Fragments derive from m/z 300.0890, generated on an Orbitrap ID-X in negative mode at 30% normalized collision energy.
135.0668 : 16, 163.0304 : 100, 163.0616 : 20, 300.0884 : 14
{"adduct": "[M-H]-", "candidate_formulas": "C9H12F5N5O (+0.3 ppm), C17H11N5O (-0.3 ppm), C9H21ClN3O4P (+1.5 ppm), C7H17F2N7S2 (+2.6 ppm), C14H12FN5O2 (-4.1 ppm); 19 CHNOPSFCl formulas within 5 ppm", "formula": "C14H12FN5O2", "groups": "amide; benzene ring; pyrazole; aryl fluoride", "smiles": "Cc1cc(-c2nnc(NC(=O)c3ccc(F)cc3)o2)n(C)n1"}
